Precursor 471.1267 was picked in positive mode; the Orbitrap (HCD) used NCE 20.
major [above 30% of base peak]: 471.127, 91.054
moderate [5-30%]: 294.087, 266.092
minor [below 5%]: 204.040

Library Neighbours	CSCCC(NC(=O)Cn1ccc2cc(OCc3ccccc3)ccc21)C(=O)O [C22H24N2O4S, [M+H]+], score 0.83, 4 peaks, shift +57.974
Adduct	[M+H]+
Candidate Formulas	C19H16F2N10OS (-0.7 ppm), C23H17F3N4O4 (-1.6 ppm), C31H19ClN2O (+1.8 ppm), C20H26N2O7S2 (+2.7 ppm), C22H25Cl2FN2O4 (+4.0 ppm); 197 CHNOPSFCl formulas within 5 ppm
Formula	C23H17F3N4O4
Rdbe	16
Smiles	C(C(=O)Nc1ccc(OC(F)(F)F)cc1)n1c(=O)n(Cc2ccccc2)c(=O)c2ncccc21
